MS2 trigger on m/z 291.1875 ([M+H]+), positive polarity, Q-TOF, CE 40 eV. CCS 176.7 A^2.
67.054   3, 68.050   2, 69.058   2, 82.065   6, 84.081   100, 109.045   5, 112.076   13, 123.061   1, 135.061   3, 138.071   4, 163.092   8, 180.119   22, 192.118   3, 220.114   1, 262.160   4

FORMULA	C17H23FN2O
SMILES	CC1CC(c2ccc(F)cc2)CN1C(=O)C1(C)CCNC1
